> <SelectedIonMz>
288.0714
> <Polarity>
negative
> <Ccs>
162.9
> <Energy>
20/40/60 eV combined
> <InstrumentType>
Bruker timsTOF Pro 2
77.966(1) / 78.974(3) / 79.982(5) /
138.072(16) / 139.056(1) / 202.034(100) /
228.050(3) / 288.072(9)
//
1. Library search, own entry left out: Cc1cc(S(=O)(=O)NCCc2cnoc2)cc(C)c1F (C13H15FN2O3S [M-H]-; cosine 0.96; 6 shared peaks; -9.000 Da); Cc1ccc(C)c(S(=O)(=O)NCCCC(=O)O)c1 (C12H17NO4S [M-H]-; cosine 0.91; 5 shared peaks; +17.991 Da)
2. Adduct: [M-H]-
3. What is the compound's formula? C12H16FNO4S
4. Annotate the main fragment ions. 228.050 C10H11FNO2S-; 202.034 C8H9FNO2S-; 79.982 H2NO2S-
5. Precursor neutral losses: C2H4O2 (acetic acid) to 228.050
6. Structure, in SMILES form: Cc1cc(S(=O)(=O)NC(C)CC(=O)O)cc(C)c1F
